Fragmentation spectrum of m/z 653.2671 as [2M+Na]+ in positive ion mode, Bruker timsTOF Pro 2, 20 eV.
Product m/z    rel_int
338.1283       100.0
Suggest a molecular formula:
C17H18FN3O2
Proposed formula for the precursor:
C34H36F2N6NaO4+
